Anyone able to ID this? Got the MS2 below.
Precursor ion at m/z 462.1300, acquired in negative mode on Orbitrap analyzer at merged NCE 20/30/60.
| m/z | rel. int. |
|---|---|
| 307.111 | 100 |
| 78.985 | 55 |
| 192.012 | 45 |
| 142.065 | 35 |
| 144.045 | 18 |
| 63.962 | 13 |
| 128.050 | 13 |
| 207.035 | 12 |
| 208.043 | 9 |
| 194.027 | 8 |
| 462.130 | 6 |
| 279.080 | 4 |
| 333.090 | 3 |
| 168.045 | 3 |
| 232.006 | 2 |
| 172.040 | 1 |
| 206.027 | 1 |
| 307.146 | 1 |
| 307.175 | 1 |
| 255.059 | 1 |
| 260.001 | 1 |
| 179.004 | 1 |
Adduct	[M-H]-
Formula	C22H23F2N3O4S
Smiles	CCN(CC)C(=O)Cn1cc(S(=O)(=O)CC(=O)Nc2ccc(F)cc2F)c2ccccc21
